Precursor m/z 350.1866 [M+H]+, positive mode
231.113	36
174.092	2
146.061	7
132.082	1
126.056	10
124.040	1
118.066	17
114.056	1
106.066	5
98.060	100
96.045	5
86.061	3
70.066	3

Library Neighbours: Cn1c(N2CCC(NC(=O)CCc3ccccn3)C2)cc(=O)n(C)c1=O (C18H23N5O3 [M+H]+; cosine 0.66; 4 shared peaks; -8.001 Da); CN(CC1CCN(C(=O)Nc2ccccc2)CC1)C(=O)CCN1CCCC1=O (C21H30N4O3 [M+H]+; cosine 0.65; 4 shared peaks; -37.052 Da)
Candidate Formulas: C21H23N3O2 (+0.8 ppm), C16H26F3N3S (-1.8 ppm), C13H28ClN7S (-6.4 ppm), C19H22F3N3 (+7.9 ppm); 39 CHNOPSFCl formulas within 10 ppm
Formula: C21H23N3O2
Fragments: 231.113 C13H15N2O2+, 146.061 C9H8NO+, 126.056 C6H8NO2+, 118.066 C8H8N+, 98.060 C5H8NO+
Rdbe: 12
Groups: amide; lactam; aniline nitrogen; benzene ring
Smiles: O=C(CN1CCCC1=O)Nc1ccccc1CN1CCc2ccccc21
Instrument: Bruker timsTOF Pro 2
Collision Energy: 40 eV
Ccs: 179.5
